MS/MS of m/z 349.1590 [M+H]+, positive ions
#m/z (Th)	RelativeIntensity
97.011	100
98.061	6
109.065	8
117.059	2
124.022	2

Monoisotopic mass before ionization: 348.1508
What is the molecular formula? C18H24N2O3S
Enter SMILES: CCc1ccc(C2COCCN2CC(=O)N(C)Cc2cccs2)o1
Which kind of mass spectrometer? Bruker timsTOF Pro 2
CE: 60 eV
